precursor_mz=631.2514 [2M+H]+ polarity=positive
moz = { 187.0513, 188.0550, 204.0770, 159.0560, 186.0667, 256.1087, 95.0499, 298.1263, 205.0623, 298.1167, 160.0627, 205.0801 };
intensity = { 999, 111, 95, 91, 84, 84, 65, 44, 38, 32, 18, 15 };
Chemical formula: C16H17N3O4
What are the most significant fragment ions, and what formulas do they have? 298.1167 C16H16N3O3+, 256.1087 C14H14N3O2+, 204.0770 C10H10N3O2+, 187.0513 C10H7N2O2+, 186.0667 C10H8N3O+, 159.0560 C9H7N2O+, 95.0499 C6H7O+
Propose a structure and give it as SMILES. O=C(O)CC1(NC(=O)c2cccc(-n3cc[nH]c3=O)c2)CCC1
Identify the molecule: 2-{1-[3-(2-oxo-2,3-dihydro-1H-imidazol-1-yl)benzamido]cyclobutyl}acetic acid
Instrument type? Bruker timsTOF Pro 2
Which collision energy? 60 eV
Collision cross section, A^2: 233.5
